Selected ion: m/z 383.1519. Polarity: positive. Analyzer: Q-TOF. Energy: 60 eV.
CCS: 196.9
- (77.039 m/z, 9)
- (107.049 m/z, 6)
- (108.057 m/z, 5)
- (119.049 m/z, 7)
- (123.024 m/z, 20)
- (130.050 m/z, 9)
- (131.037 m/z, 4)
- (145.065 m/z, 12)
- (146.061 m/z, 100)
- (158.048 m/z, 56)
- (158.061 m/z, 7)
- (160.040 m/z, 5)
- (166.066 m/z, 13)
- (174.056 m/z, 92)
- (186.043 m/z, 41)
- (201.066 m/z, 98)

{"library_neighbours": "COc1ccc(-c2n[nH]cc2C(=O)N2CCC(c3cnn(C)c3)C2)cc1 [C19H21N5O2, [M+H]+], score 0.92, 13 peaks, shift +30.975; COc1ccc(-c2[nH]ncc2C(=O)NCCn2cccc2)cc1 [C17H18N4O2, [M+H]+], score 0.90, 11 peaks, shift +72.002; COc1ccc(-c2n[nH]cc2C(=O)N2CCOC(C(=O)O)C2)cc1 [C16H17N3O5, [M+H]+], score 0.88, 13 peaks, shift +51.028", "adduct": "[M+H]+", "formula": "C20H19FN4O3", "smiles": "COc1ccc(-c2n[nH]cc2C(=O)NCCNC(=O)c2ccc(F)cc2)cc1", "name": "4-fluoro-N-(2-{[3-(4-methoxyphenyl)-1H-pyrazol-4-yl]formamido}ethyl)benzamide"}
